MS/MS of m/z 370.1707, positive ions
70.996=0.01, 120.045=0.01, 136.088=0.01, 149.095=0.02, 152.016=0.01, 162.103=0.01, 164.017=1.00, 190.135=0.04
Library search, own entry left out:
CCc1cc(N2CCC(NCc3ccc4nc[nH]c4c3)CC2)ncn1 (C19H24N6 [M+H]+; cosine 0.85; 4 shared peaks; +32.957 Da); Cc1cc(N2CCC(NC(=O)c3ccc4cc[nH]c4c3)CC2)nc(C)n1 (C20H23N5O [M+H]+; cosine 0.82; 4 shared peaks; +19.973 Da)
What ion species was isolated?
[M+H]+
So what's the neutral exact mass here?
369.1623
From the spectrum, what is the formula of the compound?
C19H23N5OS
Which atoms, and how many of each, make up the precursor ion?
C19H24N5OS+
Exercise: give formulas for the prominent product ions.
190.135 C11H16N3+; 164.017 C8H6NOS+
Functional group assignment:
secondary amine, piperidine, furan, thiazole, pyrimidine
Structure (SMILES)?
c1(CC)cc(N2CCCC(NCc3cnc(-c4ccco4)s3)C2)ncn1
Instrument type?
Bruker timsTOF Pro 2
Which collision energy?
40 eV
